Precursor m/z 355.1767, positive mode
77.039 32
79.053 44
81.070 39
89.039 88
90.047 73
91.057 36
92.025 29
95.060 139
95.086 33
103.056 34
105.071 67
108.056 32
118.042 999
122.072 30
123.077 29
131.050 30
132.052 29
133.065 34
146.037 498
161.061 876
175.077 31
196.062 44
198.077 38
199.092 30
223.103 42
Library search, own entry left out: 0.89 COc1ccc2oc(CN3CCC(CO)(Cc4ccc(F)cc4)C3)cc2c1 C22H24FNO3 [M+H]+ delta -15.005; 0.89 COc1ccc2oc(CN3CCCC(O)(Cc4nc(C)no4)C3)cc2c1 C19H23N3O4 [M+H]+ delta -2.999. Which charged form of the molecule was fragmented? [M+H]+. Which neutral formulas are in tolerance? C18H30Cl2F2 (+0.5 ppm), C19H22N4O3 (+0.7 ppm), C17H27N2O4P (-4.0 ppm), C14H31ClN4S2 (+4.4 ppm), C19H22F4N2 (-7.0 ppm); 53 CHNOPSFCl formulas within 10 ppm. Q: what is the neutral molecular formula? C19H22N4O3. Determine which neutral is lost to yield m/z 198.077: C7H13N2O2. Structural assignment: COc1ccc2oc(CNC3CCC(=O)NC3c3cnn(C)c3)cc2c1. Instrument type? Bruker timsTOF Pro 2. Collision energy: 60 eV. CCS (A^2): 180.0.
